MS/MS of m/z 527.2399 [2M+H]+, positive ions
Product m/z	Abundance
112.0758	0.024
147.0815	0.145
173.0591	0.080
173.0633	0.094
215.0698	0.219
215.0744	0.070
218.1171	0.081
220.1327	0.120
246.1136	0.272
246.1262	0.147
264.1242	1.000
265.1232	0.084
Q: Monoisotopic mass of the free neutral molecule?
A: 263.1158
Q: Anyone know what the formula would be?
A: C14H17NO4
Q: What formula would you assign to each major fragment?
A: 264.1242 C14H18NO4+, 246.1136 C14H16NO3+, 220.1327 C13H18NO2+, 218.1171 C13H16NO2+, 215.0698 C13H11O3+, 173.0591 C11H9O2+, 147.0815 C10H11O+
Q: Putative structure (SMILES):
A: COc1ccc(C2C(C(=O)O)CCC(=O)N2C)cc1
Q: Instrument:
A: Bruker timsTOF Pro 2
Q: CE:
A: 40 eV
Q: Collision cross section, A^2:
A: 234.3
